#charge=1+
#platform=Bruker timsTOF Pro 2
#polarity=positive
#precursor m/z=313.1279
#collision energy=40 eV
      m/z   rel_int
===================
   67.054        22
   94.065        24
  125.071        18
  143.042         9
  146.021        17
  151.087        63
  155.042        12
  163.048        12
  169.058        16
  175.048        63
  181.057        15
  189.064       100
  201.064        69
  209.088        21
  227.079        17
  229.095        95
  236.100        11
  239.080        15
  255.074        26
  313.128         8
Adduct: [M+H]+. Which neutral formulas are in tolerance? C14H15F3N4O (+2.7 ppm), C12H12N10O (+3.4 ppm), C17H14F2N4 (+6.3 ppm), C11H19F3N4OS (-8.1 ppm); 42 CHNOPSFCl formulas within 10 ppm. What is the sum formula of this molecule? C14H15F3N4O. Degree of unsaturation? 8. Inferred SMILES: Cc1noc(C2CCCN(c3cccc(C(F)(F)F)n3)C2)n1.
